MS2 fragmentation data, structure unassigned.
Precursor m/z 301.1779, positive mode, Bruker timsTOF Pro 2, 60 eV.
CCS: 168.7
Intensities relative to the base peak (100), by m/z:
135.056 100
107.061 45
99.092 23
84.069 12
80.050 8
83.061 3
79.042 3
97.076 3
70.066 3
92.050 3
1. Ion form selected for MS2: [M+H]+
2. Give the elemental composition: C15H20N6O
3. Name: 3-(1H-imidazol-2-yl)-4-methyl-N-(4-methylpyridin-3-yl)piperazine-1-carboxamide
4. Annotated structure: Cc1ccncc1NC(=O)N1CCN(C)C(c2ncc[nH]2)C1
